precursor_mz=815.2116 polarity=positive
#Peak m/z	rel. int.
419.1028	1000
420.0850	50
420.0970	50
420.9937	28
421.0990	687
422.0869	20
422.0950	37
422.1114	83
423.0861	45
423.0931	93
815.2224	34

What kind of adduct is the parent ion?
[2M+Na]+
Neutral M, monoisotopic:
396.1120
Empirical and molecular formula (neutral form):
C18H22Cl2N4O2
Deduce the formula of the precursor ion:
C36H44Cl4N8NaO4+
MS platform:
Bruker timsTOF Pro 2
Energy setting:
20 eV
CCS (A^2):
275.9
